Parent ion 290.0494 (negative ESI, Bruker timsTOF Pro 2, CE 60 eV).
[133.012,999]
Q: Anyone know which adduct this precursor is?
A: [M-H]-
Q: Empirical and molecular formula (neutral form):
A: C14H13NO4S
Q: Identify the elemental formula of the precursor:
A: C14H12NO4S-
Q: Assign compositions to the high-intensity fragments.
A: 133.012 C8H5S-
Q: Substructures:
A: carboxylic acid, amide, benzene ring, morpholine, thiophene
Q: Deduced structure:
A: O=C(O)C1COCCN1C(=O)c1csc2ccccc12
